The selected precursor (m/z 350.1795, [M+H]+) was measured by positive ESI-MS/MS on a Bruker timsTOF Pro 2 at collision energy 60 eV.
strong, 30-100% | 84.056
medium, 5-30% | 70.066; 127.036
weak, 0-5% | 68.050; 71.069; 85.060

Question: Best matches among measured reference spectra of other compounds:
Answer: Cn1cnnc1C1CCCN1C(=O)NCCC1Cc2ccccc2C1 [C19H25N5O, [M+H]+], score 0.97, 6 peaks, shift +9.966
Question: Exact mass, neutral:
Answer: 349.1714
Question: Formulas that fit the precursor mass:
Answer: C14H22F3N5O2 (-1.0 ppm), C12H27N7OS2 (+1.1 ppm), C17H21F2N5O (+2.3 ppm), C16H26ClF2N3O (-2.9 ppm), C12H24FN7O2S (+7.4 ppm); 36 CHNOPSFCl formulas within 10 ppm
Question: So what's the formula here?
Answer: C17H21F2N5O
Question: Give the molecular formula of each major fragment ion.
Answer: 127.036 C7H5F2+; 84.056 C3H6N3+; 70.066 C4H8N+
Question: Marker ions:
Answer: 70.066 = pyrrolinium (proline/pyrrolidine immonium)
Question: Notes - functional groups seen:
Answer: urea; benzene ring; pyrrolidine; aryl fluoride
Question: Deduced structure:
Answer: CC(CNC(=O)N1CCCC1c1nncn1C)c1ccc(F)c(F)c1
